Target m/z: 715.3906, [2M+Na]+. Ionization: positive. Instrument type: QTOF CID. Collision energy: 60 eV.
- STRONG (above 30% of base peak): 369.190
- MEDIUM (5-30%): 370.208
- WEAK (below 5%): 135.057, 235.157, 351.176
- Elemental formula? C18H26N4O3
- Structure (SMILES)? COC1CC(C(N)=O)N(C(=O)c2ccc(N3CCC(C)CC3)nc2)C1
